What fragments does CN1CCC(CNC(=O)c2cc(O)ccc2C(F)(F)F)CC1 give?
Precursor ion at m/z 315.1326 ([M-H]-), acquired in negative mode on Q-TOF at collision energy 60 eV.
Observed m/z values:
big peaks (above 30% of base peak): m/z 93.0149; 121.0099 [C7H2FO-]; 73.0087 [C6H-]; 141.0159 [C7H3F2O-]; 196.0220 [C9H4F2NO2-]; 216.0282 [C9H5F3NO2-]
mid-size peaks (5-30%): m/z 113.0210 [C6H3F2-]; 160.0148 [C7H3F3O-]; 70.9938
small peaks (below 5%): m/z 176.0163 [C9H3FNO2-]; 101.0034 [C7HO-]; 140.0085 [C7H2F2O-]
Collision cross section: 179.3
